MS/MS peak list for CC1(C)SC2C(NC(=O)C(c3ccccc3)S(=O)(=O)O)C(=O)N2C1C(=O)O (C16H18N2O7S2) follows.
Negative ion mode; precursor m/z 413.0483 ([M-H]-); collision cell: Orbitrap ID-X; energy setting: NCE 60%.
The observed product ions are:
# + (<5%)
114.0378	119.0498	121.0291	146.0606
# ++ (5-30%)
116.0501
# +++ (>30%)
79.9569	80.9647
